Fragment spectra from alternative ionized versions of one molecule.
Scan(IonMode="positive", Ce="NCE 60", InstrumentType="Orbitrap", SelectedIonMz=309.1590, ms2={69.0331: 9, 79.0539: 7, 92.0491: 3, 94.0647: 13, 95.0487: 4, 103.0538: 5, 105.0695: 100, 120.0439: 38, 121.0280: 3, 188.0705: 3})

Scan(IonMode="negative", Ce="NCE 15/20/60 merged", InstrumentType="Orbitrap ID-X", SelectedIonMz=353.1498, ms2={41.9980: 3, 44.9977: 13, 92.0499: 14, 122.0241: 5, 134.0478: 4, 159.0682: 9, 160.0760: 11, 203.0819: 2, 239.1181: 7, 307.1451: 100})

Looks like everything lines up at 308.1517 from 309.1590 as [M+H]+, 308.1516 from 353.1498 as [M+HCOO]- neutral.
1. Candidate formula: C19H20N2O2
2. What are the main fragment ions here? from the [M+HCOO]- precursor, 307.1451 C19H19N2O2-, 239.1181 C15H15N2O-, 160.0760 C10H10NO-, 159.0682 C10H9NO-, 92.0499 C6H6N-
3. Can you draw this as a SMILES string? CC(NC(=O)c1ccc(NC(=O)C2CC2)cc1)c1ccccc1
